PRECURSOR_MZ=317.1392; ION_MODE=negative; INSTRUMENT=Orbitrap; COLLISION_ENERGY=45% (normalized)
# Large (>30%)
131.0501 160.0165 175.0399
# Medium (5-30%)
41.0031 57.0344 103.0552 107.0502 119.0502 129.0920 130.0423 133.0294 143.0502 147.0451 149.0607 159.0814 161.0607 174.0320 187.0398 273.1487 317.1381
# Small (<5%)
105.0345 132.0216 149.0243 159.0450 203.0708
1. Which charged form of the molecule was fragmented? [M-H]-
2. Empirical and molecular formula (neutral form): C18H22O5
